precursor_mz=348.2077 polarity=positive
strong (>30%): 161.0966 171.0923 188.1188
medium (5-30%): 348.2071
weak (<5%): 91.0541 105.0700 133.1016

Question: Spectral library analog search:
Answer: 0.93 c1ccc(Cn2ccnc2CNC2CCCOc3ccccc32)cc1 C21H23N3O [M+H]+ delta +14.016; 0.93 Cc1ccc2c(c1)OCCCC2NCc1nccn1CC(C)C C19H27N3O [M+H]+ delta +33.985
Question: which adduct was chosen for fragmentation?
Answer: [M+H]+
Question: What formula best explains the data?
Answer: C22H25N3O
Question: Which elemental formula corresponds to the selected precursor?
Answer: C22H26N3O+
Question: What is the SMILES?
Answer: Cc1cccc2c1OCCCC2NCc1nccn1Cc1ccccc1
Question: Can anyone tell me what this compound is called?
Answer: N-[(1-benzyl-1H-imidazol-2-yl)methyl]-9-methyl-2,3,4,5-tetrahydro-1-benzoxepin-5-amine
Question: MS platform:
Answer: Bruker timsTOF Pro 2
Question: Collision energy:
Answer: 20 eV
Question: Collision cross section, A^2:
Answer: 179.1
